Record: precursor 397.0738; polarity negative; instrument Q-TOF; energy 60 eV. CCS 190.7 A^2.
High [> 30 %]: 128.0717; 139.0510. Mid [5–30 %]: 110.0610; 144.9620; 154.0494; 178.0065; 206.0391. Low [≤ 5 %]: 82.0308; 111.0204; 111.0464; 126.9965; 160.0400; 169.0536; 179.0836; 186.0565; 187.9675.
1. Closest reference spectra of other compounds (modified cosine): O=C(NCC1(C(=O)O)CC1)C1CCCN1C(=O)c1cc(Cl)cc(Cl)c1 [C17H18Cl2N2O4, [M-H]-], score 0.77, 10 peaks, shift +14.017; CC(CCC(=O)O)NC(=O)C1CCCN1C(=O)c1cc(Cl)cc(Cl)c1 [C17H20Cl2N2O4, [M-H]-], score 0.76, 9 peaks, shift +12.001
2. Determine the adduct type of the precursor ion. [M-H]-
3. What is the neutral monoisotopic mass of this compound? 398.0800
4. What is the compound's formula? C18H20Cl2N2O4
5. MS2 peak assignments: 206.0391 C11H9ClNO-, 178.0065 C9H5ClNO-, 144.9620 C6H3Cl2-, 139.0510 C6H7N2O2-, 128.0717 C6H10NO2-
6. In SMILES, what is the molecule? O=C(O)C1CCC(NC(=O)C2CCCN2C(=O)c2cc(Cl)cc(Cl)c2)C1
